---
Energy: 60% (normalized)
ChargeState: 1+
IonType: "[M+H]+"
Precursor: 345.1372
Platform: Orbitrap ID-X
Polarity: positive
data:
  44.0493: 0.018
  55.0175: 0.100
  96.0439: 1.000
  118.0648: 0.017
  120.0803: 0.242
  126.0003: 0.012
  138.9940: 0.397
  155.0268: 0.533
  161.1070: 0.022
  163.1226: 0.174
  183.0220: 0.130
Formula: C17H20N4O2S
Smiles: C(Sc1nc(=O)cc(C)[nH]1)C(=O)N1CCN(c2ccccc2)CC1
